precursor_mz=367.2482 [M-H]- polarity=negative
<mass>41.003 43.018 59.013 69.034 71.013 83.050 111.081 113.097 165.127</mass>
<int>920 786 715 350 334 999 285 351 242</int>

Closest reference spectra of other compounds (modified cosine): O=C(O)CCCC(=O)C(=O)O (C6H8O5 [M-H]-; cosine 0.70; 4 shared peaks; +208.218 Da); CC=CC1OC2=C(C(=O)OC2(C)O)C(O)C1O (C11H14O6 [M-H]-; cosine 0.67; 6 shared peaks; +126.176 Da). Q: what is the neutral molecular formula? C21H36O5. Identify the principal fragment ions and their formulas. 113.097 C7H13O-, 83.050 C5H7O-, 59.013 C2H3O2-, 43.018 C2H3O-, 41.003 C2HO-. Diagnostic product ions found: 59.013 = acetate or sugar cross-ring ion. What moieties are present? carboxylic acid; alcohol. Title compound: Carboprost. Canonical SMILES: CCCCCC(C)(O)C=CC1C(O)CC(O)C1CC=CCCCC(=O)O. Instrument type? Orbitrap ID-X. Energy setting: 60% (normalized).
